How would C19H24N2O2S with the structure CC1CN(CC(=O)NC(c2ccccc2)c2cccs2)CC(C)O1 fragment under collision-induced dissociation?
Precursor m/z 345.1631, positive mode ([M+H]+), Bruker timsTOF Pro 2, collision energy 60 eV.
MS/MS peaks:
115.0544 48
127.0549 88
128.0625 287
129.0704 999
139.0546 22
140.0618 22
171.0272 157 C11H7S+
172.0346 171 C11H8S+
173.0426 596 C11H9S+
175.0388 34
Ion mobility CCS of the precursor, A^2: 189.4
